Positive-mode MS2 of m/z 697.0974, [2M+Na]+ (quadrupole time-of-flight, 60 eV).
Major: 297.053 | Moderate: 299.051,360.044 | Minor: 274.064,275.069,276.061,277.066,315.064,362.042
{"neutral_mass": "337.0539", "formula": "C16H16ClNO3S", "precursor_ion": "C32H32Cl2N2NaO6S2+"}
